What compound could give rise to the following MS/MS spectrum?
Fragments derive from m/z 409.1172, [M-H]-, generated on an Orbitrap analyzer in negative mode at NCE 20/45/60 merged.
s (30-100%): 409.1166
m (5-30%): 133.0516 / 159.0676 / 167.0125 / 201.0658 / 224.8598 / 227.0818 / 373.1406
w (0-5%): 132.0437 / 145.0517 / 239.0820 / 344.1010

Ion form [M-H]-; neutral M computed as 409.1172 + 1.0073 = 410.1245.
Mass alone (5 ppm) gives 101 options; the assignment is C20H19ClN6O2, error -3.2 ppm, RDBE 14.
Peak-by-peak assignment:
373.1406 C20H17N6O2-, loss of hydrogen chloride (ClH)
344.1010 C18H12N6O2-, loss of C2H6Cl
167.0125 C6H4ClN4-, loss of C14H14N2O2
159.0676 C8H7N4-, loss of C12H11ClN2O2
145.0517 C7H5N4-, loss of C13H13ClN2O2
133.0516 C6H5N4-, loss of C14H13ClN2O2
132.0437 C6H4N4-, loss of C14H14ClN2O2
The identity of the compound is COC(=O)c1ccc2nc(C3CCN(c4ncnc5[nH]cc(Cl)c45)CC3)[nH]c2c1, formula C20H19ClN6O2.
